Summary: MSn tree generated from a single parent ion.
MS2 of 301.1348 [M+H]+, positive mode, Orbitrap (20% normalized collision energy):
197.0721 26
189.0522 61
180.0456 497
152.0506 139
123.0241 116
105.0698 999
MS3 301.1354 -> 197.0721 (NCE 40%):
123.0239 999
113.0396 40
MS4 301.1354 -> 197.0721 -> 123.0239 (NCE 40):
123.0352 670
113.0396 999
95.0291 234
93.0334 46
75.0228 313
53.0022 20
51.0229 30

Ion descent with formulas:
C17H18FN2O2+ -(C8H8)-> C9H10FN2O2+ -(C2H6N2O)-> C7H4FO+
formula: C17H17FN2O2
smiles: CC(NC(=O)CNC(=O)c1cccc(F)c1)c1ccccc1
